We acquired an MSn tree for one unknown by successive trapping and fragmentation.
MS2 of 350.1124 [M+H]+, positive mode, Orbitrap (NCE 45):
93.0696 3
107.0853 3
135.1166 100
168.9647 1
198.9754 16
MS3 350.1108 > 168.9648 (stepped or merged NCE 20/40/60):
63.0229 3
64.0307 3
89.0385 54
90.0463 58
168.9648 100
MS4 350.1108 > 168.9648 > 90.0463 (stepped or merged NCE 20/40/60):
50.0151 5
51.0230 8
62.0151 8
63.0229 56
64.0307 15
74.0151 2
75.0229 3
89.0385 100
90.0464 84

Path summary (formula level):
C18H25BrNO+ -(C11H19NO)-> C7H6Br+ -(Br)-> C7H6+
Molecular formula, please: C18H24BrNO
Resolved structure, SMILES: COc1ccc(Br)cc1CNC12CC3CC(CC(C3)C1)C2
Compound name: ABMA
